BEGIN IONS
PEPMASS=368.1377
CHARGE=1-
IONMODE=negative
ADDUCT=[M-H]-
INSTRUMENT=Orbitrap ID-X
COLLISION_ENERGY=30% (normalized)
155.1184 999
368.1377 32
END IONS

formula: C17H24ClN3O4
precursor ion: C17H23ClN3O4-
fragments: 155.1184 C8H15N2O-
smiles: COc1cc(NC(=O)N2CCCC(CNC(C)=O)C2)c(OC)cc1Cl
